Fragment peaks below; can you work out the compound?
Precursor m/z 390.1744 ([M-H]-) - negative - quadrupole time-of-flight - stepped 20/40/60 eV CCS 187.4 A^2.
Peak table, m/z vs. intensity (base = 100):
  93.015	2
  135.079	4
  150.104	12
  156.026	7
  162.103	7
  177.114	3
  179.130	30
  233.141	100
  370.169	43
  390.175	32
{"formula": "C19H23F2N5O2", "smiles": "CCc1nc(C2CCN(C(=O)CCNC(=O)c3ccc(F)cc3F)CC2)n[nH]1"}
